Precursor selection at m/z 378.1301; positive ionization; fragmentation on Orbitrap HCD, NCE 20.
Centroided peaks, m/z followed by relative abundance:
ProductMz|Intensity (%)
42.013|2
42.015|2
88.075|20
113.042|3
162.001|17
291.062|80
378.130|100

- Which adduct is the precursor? [M+H]+
- Formula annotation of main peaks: 291.062 C14H15N2OS2+, 162.001 C8H4NOS+, 88.075 C4H10NO+
- Suggest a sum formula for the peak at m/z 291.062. C14H15N2OS2+
- Precursor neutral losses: C4H9NO (morpholine) to 291.062
- Provide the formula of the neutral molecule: C18H23N3O2S2
- Ring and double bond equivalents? 9
- Output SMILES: C1CSCCC1(CNC(=O)c1ccc2ncsc2c1)N1CCOCC1
